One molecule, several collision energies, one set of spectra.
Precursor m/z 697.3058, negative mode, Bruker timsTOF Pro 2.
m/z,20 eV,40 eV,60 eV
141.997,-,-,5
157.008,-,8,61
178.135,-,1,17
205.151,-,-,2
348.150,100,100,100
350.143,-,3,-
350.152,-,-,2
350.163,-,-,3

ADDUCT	[2M-H]-
FRAGMENTS	348.150 C16H22N5O2S-; 178.135 C10H16N3-; 157.008 C5H5N2O2S-
FORMULA	C16H23N5O2S
SMILES	N1(S(=O)(=O)c2cccnc2)CCC(Cc2n[nH]c(C(C)C)n2)CC1
